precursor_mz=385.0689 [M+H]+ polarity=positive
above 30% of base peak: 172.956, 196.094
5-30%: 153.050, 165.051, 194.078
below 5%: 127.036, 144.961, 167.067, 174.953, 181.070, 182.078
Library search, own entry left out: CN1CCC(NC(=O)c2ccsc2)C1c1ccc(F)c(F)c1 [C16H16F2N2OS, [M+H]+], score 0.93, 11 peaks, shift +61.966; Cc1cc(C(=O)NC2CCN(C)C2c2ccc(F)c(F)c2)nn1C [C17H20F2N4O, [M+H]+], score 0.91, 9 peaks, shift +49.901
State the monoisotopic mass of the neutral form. 384.0608
Which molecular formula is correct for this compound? C18H16Cl2F2N2O
Which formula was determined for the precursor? C18H17Cl2F2N2O+
Major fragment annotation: 196.094 C11H12F2N+; 194.078 C11H10F2N+; 181.070 C10H9F2N+; 172.956 C7H3Cl2O+; 167.067 C10H9F2+; 165.051 C10H7F2+; 153.050 C9H7F2+; 127.036 C7H5F2+
Molecular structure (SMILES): CN1CCC(NC(=O)c2ccc(Cl)cc2Cl)C1c1ccc(F)c(F)c1
Instrument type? Bruker timsTOF Pro 2
Energy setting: 40 eV
Collision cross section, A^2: 189.8
